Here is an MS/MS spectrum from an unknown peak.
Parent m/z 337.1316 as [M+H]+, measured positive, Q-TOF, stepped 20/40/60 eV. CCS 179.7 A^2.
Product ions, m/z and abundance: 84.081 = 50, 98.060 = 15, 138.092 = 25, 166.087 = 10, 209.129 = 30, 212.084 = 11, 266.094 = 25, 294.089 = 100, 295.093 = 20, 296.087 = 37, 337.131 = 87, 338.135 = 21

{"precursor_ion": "C17H22ClN2O3+", "fragments": "294.089 C15H17ClNO3+; 209.129 C11H17N2O2+; 84.081 C5H10N+", "formula": "C17H21ClN2O3", "rdbe": "8", "groups": "amide, lactam, benzene ring, piperidine, aryl chloride", "smiles": "CN1CC(C(=O)N2CCC(Oc3ccccc3Cl)CC2)CC1=O"}
